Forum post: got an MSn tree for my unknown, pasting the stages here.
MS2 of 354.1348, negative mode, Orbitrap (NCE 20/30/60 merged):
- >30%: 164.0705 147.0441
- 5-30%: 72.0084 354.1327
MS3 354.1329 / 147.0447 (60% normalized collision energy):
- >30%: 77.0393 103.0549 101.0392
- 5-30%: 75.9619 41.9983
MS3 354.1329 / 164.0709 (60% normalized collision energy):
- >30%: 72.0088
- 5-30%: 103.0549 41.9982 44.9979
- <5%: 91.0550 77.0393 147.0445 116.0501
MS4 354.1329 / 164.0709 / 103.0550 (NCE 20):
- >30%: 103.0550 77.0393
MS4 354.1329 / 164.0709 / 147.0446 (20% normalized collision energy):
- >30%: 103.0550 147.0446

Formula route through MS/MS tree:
C20H20NO5-, minus C11H13NO3 gives C9H7O2-
C20H20NO5-, minus C11H10O3 gives C9H10NO2-, minus CH3NO2 gives C8H7-
C20H20NO5-, minus C11H10O3 gives C9H10NO2-, minus H3N gives C9H7O2-
Precursor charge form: [M-H]-
Suggest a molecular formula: C20H21NO5
Annotation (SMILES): c1cc(CC(=O)NC(Cc2ccccc2)C(=O)O)cc2c1OCCCO2
